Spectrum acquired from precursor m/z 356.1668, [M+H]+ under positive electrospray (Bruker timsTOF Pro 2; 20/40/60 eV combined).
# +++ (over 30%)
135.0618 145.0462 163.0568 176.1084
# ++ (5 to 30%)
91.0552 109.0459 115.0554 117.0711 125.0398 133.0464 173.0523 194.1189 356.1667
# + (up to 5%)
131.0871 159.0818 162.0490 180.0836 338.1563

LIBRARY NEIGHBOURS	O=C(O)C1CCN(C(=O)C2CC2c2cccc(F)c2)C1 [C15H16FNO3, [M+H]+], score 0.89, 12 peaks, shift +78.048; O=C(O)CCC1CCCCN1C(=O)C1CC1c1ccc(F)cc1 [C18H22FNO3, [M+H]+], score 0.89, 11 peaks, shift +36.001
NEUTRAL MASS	355.1584
FORMULA	C21H22FNO3
FRAGMENTS	163.0568 C10H8FO+; 145.0462 C10H6F+; 135.0618 C9H8F+
SMILES	O=C(O)CCC(Cc1ccccc1)NC(=O)C1CC1c1cccc(F)c1
